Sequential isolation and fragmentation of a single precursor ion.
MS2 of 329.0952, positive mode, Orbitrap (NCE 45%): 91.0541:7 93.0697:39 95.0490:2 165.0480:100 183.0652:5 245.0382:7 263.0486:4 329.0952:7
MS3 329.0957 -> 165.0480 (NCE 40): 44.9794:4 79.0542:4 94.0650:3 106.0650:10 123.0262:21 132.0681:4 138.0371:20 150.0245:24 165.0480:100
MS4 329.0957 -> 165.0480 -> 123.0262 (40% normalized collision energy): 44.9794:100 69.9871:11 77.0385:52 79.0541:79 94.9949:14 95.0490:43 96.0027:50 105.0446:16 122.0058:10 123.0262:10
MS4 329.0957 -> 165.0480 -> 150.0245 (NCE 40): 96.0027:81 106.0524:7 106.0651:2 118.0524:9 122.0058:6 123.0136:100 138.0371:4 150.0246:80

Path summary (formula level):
C17H17N2O3S+ -(C9H8O3)-> C8H9N2S+ -(CH2N2)-> C7H7S+
C17H17N2O3S+ -(C9H8O3)-> C8H9N2S+ -(CH3)-> C7H6N2S+
{"adduct": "[M+H]+", "formula": "C17H16N2O3S", "smiles": "Cc1ccc2nc(NC(=O)C3C4CC5OC(=O)C3C5C4)sc2c1"}
